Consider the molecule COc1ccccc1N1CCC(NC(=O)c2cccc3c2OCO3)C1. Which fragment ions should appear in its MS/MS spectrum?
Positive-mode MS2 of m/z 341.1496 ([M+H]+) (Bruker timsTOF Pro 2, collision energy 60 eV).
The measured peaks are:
77.0388,44[C6H5+] 93.0339,42[C6H5O+] 104.0498,59[C7H6N+] 105.0576,89[C7H7N+] 120.0449,302[C7H6NO+] 121.0290,122[C7H5O2+] 133.0530,400[C8H7NO+] 136.0764,51[C8H10NO+]
146.0605,70[C9H8NO+] 149.0243,1000[C8H5O3+] 160.0764,227[C10H10NO+] 161.0837,76[C10H11NO+]
CCS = 180.9
